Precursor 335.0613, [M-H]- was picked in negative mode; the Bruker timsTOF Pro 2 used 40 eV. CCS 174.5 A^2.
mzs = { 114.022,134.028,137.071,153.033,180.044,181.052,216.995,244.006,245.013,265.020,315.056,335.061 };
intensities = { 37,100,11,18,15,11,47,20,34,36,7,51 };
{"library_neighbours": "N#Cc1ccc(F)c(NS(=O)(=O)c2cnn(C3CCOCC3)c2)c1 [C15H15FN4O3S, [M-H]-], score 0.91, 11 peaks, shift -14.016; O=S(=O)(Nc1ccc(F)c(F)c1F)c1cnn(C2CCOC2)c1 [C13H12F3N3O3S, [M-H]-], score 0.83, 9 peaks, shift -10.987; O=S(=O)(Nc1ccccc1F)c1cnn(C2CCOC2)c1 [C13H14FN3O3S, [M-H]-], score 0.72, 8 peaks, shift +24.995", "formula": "C14H13FN4O3S", "smiles": "N#Cc1ccc(F)c(NS(=O)(=O)c2cnn(C3CCOC3)c2)c1"}
